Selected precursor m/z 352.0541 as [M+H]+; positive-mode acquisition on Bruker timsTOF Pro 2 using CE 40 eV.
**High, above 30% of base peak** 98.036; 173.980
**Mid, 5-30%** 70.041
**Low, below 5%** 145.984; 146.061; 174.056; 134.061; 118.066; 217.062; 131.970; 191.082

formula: C13H13N5O3S2
groups: amide; aniline nitrogen; thioether; benzene ring
name: 4-{2-[(5-amino-1,3,4-thiadiazol-2-yl)sulfanyl]acetyl}-3,4-dihydro-2H-1,4-benzoxazine-2-carboxamide
smiles: NC(=O)C1CN(C(=O)CSc2nnc(N)s2)c2ccccc2O1
